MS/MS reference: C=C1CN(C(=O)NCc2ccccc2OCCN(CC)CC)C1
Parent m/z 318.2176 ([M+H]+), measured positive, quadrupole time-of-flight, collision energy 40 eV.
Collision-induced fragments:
(70.065,2), (72.081,15), (99.104,4), (100.112,100), (135.080,3), (206.154,13), (249.160,5)
CCS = 176.5
